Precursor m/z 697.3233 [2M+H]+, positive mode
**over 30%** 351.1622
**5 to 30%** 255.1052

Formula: C20H20N4O2
Instrument: Bruker timsTOF Pro 2
Collision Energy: 20 eV
Ccs: 242.2
